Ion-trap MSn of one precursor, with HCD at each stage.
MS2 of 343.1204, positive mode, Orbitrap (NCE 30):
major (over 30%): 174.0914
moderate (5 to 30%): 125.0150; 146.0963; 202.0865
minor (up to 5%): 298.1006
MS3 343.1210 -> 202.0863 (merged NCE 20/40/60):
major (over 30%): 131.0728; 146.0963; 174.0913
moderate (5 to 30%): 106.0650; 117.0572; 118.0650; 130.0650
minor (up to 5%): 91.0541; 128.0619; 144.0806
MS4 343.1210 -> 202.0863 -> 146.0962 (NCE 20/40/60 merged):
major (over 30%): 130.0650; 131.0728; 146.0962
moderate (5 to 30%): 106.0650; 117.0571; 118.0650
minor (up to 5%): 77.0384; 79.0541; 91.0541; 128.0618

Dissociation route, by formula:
C19H20ClN2O2+ -(C7H8ClN)-> C12H12NO2+ -(C2O2)-> C10H12N+
By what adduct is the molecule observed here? [M+H]+
Composition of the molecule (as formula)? C19H19ClN2O2
Putative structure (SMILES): CC1(C)C(=O)N(CC(=O)NCc2ccccc2Cl)c2ccccc21
What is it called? N-[(2-CHLOROPHENYL)METHYL]-2-(3,3-DIMETHYL-2-OXO-2,3-DIHYDRO-1H-INDOL-1-YL)ACETAMIDE
